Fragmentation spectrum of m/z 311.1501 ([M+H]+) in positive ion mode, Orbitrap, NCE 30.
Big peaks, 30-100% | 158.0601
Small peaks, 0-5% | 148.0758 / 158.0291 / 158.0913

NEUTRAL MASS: 310.1430
FORMULA: C17H18N4O2
FRAGMENTS: 158.0601 C10H8NO+
GROUPS: amide; benzene ring; indole; piperidine
SMILES: Cn1ccc2c(C(=O)N3CCC(c4ncon4)CC3)cccc21
